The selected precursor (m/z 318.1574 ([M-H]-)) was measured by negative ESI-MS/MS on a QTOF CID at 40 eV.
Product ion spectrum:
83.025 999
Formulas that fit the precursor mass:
C15H21N5O3 (+0.7 ppm), C13H23F2N5S (+1.4 ppm), C11H25F3N3O2P (+3.2 ppm), C15H24ClF2N3 (+6.2 ppm); 20 CHNOPSFCl formulas within 10 ppm
Elemental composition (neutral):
C15H21N5O3
Neutral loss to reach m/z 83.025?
C12H17N3O2
Q: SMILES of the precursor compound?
CCn1cc(C2OCCCC2CNC(=O)c2nonc2C)cn1
Proposed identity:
N-{[(2R,3S)-2-(1-ethyl-1H-pyrazol-4-yl)oxan-3-yl]methyl}-4-methyl-1,2,5-oxadiazole-3-carboxamide
